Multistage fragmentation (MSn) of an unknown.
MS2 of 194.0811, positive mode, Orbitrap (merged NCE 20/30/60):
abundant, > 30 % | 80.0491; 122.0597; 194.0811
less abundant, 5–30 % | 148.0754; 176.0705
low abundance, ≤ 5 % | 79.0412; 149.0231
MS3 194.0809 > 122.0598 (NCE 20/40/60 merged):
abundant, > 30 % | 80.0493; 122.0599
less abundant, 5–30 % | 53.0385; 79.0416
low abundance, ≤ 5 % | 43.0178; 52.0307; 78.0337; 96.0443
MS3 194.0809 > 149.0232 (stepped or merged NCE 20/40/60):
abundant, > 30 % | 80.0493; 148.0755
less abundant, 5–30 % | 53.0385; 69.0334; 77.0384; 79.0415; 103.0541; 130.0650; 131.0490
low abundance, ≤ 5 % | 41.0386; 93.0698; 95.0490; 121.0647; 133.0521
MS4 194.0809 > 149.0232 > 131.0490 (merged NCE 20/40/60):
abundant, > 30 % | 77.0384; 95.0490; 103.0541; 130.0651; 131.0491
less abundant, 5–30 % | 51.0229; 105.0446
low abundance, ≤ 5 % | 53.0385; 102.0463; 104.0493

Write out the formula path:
C10H12NO3+ -(C3H4O2)-> C7H8NO+
C10H12NO3+ -(C2H7N)-> C8H5O3+
Precursor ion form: [M+H]+. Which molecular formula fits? C10H11NO3. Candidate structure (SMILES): O=C(O)C1CC(O)(c2cccnc2)C1.
